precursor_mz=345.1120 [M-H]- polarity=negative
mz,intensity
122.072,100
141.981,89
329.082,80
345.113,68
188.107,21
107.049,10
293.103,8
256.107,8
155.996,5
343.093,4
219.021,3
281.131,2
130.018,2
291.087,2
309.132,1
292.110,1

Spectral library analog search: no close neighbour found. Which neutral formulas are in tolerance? C17H19ClN4O2 (-1.1 ppm), C11H23FN2O7S (-5.0 ppm), C16H24FO3PS (+7.2 ppm), C13H25Cl2FN2O3 (-9.7 ppm); 84 CHNOPSFCl formulas within 10 ppm. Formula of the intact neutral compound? C17H19ClN4O2. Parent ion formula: C17H18ClN4O2-. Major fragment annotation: 329.082 C16H14ClN4O2-, 141.981 C4HClN3O-, 107.049 C7H7O-. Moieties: amide, benzene ring, piperidine, pyrazole, aryl chloride. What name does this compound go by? N-(4-chloro-1-methyl-1H-pyrazol-3-yl)-3-(piperidine-1-carbonyl)benzamide. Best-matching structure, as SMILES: Cn1cc(Cl)c(NC(=O)c2cccc(C(=O)N3CCCCC3)c2)n1. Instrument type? Bruker timsTOF Pro 2. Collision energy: 40 eV. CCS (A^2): 256.8.
